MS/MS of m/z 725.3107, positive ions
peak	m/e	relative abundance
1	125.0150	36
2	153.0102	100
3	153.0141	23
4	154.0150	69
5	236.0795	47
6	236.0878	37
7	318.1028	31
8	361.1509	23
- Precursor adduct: [2M+H]+
- Top-ranked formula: C18H23ClN4O2
- Substructure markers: 125.0150 = chlorobenzyl
- Groups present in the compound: amide; tertiary amine; benzene ring; piperidine; aryl chloride
- Any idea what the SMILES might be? n1nc(CN(C)C)oc1C1CCCCN1C(=O)c1ccc(C)c(Cl)c1
- Instrument: Bruker timsTOF Pro 2
- Collision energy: 60 eV
- CCS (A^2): 258.6
